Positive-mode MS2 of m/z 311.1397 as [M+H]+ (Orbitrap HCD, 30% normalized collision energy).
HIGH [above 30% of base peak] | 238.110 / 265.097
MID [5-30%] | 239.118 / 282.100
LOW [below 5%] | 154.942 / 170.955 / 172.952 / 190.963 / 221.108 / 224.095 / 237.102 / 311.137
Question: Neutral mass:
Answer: 310.1317
Question: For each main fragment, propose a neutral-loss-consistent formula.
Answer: 265.097 C16H13N2O2+, 239.118 C15H15N2O+, 238.110 C15H14N2O+
Question: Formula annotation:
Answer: C18H18N2O3
Question: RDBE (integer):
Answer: 11
Question: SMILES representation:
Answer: c1ccc2c(c1)C(=Cc1[nH]c(C)c(C(=O)OCC)c1C)C(=O)N2
Question: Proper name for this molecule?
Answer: VEGF Receptor 2 Kinase Inhibitor I
